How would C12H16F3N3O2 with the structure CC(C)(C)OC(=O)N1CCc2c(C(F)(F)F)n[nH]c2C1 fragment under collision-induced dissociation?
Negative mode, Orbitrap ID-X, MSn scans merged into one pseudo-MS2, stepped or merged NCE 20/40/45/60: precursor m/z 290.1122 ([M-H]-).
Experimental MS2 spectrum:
66.035 : 6.4 [C4H4N-]; 68.996 : 5.8 [CF3-]; 79.030 : 3.4 [C4H3N2-]; 91.030 : 4.5 [C5H3N2-]; 93.015 : 4.4; 94.010 : 2.8; 113.021 : 4.5; 139.024 : 26.6 [C7H3F2N-]; 148.026 : 21.9 [C5H3F3N2-]; 161.033 : 27.0 [C6H4F3N2-]; 167.030 : 24.0; 168.038 : 10.4 [C7H4F2N3-]; 170.054 : 8.3 [C7H6F2N3-]; 188.044 : 100.0 [C7H5F3N3-]; 190.060 : 35.1 [C7H7F3N3-]; 290.112 : 10.6 [C12H15F3N3O2-]
